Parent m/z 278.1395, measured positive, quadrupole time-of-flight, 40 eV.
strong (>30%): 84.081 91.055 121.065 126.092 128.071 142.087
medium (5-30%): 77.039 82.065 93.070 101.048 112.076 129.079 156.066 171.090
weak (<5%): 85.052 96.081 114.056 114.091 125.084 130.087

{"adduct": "[M+H]+", "formula": "C15H19NO4", "precursor_ion": "C15H20NO4+", "smiles": "Cc1ccc(OCC(=O)N2CCC(C)(C(=O)O)C2)cc1", "name": "3-methyl-1-[2-(4-methylphenoxy)acetyl]pyrrolidine-3-carboxylic acid"}
